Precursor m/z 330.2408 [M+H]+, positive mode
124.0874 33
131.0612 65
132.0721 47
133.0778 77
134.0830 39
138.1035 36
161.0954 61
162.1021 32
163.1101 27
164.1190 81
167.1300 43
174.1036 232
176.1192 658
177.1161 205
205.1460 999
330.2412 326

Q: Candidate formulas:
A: C14H28FN7O (-1.3 ppm), C16H31F4NO (-2.0 ppm), C17H27N7 (+2.2 ppm), C16H32ClN5 (-3.3 ppm), C11H29F2N7O2 (-4.7 ppm); 10 CHNOPSFCl formulas within 10 ppm
Q: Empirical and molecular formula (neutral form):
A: C17H27N7
Q: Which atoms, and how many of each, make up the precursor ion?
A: C17H28N7+
Q: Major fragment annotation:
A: 205.1460 C11H17N4+; 176.1192 C10H14N3+; 174.1036 C10H12N3+
Q: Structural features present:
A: tertiary amine, pyrrolidine
Q: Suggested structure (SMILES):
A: CC(C)c1nnc(CN2CCCC2c2ccc(N(C)C)nn2)n1C
Q: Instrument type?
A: Bruker timsTOF Pro 2
Q: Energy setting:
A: stepped 20/40/60 eV
Q: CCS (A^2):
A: 184.5
